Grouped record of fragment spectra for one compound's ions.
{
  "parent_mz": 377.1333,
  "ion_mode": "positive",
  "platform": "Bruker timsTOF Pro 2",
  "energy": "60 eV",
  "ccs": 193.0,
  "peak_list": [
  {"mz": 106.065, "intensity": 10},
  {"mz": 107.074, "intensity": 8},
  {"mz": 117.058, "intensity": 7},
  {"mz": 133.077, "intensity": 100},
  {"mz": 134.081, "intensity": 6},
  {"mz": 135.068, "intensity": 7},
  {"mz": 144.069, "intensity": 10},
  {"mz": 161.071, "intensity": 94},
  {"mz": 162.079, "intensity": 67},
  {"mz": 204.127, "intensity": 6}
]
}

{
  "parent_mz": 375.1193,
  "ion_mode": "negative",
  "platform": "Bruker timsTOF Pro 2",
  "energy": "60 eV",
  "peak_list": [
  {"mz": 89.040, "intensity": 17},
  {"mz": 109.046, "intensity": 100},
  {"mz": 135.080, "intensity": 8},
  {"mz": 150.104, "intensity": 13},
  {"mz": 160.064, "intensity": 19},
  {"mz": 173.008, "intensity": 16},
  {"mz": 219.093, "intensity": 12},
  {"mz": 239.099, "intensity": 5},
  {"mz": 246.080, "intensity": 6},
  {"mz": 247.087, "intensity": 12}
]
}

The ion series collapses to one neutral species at 376.1260 from 377.1333 as [M+H]+, 376.1266 from 375.1193 as [M-H]-.
What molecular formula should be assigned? C19H21FN2O3S
What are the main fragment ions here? from the [M-H]- precursor, 173.008 C7H6FO2S-, 160.064 C9H8N2O-, 109.046 C7H6F-, 89.040 C7H5-
SMILES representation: CCCN1C(=O)CCc2cc(NS(=O)(=O)c3c(C)cccc3F)ccc21
